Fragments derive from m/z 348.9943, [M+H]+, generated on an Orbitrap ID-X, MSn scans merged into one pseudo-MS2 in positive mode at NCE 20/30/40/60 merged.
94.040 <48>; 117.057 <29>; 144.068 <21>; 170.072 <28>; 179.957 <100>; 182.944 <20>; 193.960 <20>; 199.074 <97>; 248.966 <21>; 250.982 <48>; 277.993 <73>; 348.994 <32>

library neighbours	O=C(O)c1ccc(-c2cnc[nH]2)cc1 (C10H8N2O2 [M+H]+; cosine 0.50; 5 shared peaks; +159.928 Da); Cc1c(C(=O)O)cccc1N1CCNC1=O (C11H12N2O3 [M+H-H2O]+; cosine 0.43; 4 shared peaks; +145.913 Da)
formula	C13H9BrN4O3
precursor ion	C13H10BrN4O3+
fragments	277.993 C11H9BrN3O+, 250.982 C10H8BrN2O+, 199.074 C11H9N3O+
smiles	O=C1CN(N=Cc2ncc(-c3ccc(Br)cc3)o2)C(=O)N1
name	Azumolene
